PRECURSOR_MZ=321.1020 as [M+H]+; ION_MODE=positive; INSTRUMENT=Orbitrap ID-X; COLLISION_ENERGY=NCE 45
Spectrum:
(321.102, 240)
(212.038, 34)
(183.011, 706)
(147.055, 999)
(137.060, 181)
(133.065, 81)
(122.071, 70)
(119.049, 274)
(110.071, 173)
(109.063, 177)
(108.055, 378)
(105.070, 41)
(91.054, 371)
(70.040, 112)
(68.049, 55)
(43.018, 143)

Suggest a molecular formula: C14H16N4O3S. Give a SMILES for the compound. c1cc(C(C)=O)ccc1S(=O)(=O)N1CC(Cn2cncn2)C1.
